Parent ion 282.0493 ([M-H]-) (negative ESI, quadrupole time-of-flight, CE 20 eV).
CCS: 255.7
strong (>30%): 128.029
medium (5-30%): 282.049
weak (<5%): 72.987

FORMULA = C10H13N5OS2
PRECURSOR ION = C10H12N5OS2-
GROUPS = urea; thiazole
SMILES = CCc1nnc(NC(=O)NCc2cnc(C)s2)s1
NAME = 3-(5-ethyl-1,3,4-thiadiazol-2-yl)-1-[(2-methyl-1,3-thiazol-5-yl)methyl]urea
